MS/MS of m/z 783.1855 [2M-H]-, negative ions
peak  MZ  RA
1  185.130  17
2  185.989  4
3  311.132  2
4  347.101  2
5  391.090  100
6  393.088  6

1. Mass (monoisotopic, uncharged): 392.0973
2. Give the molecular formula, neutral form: C16H22ClFN2O4S
3. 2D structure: CCN(CC(=O)O)C1CCN(S(=O)(=O)Cc2ccc(F)c(Cl)c2)CC1
4. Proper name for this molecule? 2-({1-[(3-chloro-4-fluorophenyl)methanesulfonyl]piperidin-4-yl}(ethyl)amino)acetic acid
5. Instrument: Bruker timsTOF Pro 2
6. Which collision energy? 20/40/60 eV combined
7. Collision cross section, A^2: 274.2
